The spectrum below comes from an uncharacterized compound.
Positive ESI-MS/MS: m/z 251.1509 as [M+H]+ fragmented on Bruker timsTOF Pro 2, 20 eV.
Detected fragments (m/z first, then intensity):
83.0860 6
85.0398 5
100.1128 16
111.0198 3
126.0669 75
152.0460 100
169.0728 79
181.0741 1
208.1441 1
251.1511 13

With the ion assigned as [M+H]+, the free molecule has mass 251.1509 - 1.0073 = 250.1436.
7 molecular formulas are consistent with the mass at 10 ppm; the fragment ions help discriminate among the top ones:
C9H19FN4O3 -2.0 ppm, 10%
C12H18N4O2 +2.6 ppm, 100%
C12H26OS2 +4.5 ppm, 30%
C7H19ClN8 +6.0 ppm, 72%
C11H22O6 +7.9 ppm, 30%
No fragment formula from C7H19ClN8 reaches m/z 126.0669, yet C12H18N4O2 explains it as C5H8N3O+.
Formula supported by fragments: C12H18N4O2, +2.6 ppm, RDBE 6.
Going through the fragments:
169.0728 C6H9N4O2+, loss of C6H10
152.0460 C6H6N3O2+, loss of C6H13N
126.0669 C5H8N3O+, loss of C7H11NO
100.1128 C6H14N+, loss of C6H5N3O2
83.0860 C6H11+, loss of C6H8N4O2
Bond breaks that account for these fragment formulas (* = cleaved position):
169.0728 *NC(=O)Nc1cc(OC)ncn1
152.0460 *C(=O)Nc1cc(OC)ncn1
126.0669 *Nc1cc(OC)ncn1
100.1128 *NCC1(CC)CC1
Solution: 3-[(1-ethylcyclopropyl)methyl]-1-(6-methoxypyrimidin-4-yl)urea (C12H18N4O2), SMILES CCC1(CNC(=O)Nc2cc(OC)ncn2)CC1.
